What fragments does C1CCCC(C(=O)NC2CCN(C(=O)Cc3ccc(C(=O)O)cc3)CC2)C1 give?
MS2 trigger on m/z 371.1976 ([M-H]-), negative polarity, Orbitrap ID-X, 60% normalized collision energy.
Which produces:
Abundant [30-100%]: [209.166 [C12H21N2O-], 126.092 [C7H12NO-]]
Less abundant [5-30%]: [207.151 [C12H19N2O-], 152.108 [C9H14NO-], 117.034 [C8H5O-], 41.998 [CNO-]]
